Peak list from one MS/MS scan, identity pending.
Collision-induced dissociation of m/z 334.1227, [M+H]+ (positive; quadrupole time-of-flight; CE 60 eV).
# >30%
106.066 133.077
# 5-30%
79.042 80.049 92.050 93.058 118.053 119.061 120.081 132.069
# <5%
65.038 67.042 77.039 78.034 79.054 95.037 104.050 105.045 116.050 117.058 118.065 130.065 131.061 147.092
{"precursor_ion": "C16H20N3O3S+", "fragments": "133.077 C8H9N2+, 132.069 C8H8N2+, 106.066 C7H8N+, 93.058 C6H7N+, 79.042 C5H5N+", "formula": "C16H19N3O3S", "rdbe": "9", "groups": "sulfonamide; pyridine", "smiles": "CCOc1ccc(S(=O)(=O)N(Cc2cccnc2)C2CC2)cn1", "name": "N-cyclopropyl-6-ethoxy-N-[(pyridin-3-yl)methyl]pyridine-3-sulfonamide"}
